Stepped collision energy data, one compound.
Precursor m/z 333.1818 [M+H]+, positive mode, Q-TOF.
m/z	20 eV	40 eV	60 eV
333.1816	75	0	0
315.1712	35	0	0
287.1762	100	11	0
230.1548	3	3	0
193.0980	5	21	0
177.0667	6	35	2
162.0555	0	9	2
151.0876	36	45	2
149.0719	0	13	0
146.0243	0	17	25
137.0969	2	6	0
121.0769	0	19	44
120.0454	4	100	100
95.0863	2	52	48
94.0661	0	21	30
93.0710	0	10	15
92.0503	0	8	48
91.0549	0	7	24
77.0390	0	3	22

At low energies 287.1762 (C17H23N2O2+) dominates the spectrum; 120.0454 (C7H6NO+) does so at high energies.
Exercise: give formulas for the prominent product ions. 315.1712 C18H23N2O3+; 287.1762 C17H23N2O2+; 193.0980 C10H13N2O2+; 177.0667 C9H9N2O2+; 151.0876 C8H11N2O+; 149.0719 C8H9N2O+; 146.0243 C8H4NO2+; 121.0769 C7H9N2+. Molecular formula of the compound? C18H24N2O4. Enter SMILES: CNC(=O)c1ccc(NC(=O)CC2(C(=O)O)CCCCCC2)cc1.
